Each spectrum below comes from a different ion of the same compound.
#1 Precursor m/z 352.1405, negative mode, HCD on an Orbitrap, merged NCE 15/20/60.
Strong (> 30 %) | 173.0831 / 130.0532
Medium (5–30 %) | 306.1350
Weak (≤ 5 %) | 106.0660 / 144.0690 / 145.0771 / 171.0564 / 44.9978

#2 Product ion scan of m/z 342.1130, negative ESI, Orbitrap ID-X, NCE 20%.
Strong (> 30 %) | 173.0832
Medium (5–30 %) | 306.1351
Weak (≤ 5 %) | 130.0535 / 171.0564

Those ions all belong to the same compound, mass 307.1423 from 352.1405 as [M+HCOO]-, 307.1436 from 342.1130 as [M+Cl]-.
Question: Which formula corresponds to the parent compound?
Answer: C17H17N5O
Question: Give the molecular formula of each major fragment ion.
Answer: from the [M+Cl]- precursor, 306.1351 C17H16N5O-, 173.0832 C9H9N4-
Question: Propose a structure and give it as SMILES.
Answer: Cc1cn(-c2ccc(NC(=O)Nc3ccccc3C)cc2)nn1
Question: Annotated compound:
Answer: DDX3-IN-1
